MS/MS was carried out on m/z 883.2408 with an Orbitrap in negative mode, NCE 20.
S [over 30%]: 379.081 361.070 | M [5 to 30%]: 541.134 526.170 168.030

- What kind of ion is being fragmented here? [M-H]-
- From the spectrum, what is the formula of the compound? C41H44N2O20
- Formula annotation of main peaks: 526.170 C27H28NO10-, 379.081 C21H15O7-, 361.070 C21H13O6-
- Which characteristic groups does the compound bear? ketone, phenol, alcohol, methoxy, nitro, carbamate, glycoside
- Name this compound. Daun02
- SMILES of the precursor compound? COc1cccc2c1C(=O)c1c(O)c3c(c(O)c1C2=O)CC(O)(C(C)=O)CC3OC1CC(NC(=O)OCc2ccc(OC3OC(CO)C(O)C(O)C3O)c([N+](=O)[O-])c2)C(O)C(C)O1
